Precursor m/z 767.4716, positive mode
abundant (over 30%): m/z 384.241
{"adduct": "[2M+H]+", "neutral_mass": "383.2321", "formula": "C21H29N5O2", "instrument": "Bruker timsTOF Pro 2", "collision_energy": "20 eV", "ccs": "294.7"}
